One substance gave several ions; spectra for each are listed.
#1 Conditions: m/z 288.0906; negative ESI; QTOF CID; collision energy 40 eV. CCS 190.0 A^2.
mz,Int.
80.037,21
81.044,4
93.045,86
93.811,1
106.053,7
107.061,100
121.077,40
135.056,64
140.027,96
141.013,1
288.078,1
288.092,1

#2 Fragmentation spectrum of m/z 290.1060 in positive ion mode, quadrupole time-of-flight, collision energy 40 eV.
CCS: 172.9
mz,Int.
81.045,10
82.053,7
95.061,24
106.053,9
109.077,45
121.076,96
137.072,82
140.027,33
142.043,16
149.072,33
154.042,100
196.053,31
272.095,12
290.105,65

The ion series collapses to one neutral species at 289.0979 from 288.0906 as [M-H]-; 289.0987 from 290.1060 as [M+H]+.
Formula:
C15H16ClN3O
Peak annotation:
from the [M-H]- precursor, 140.027 C7H7ClN-, 135.056 C7H7N2O-, 121.077 C7H9N2-, 107.061 C6H7N2-, 93.045 C5H5N2-
Structural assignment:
Cc1cc(NC(=O)C2CCc3nccn3C2)ccc1Cl
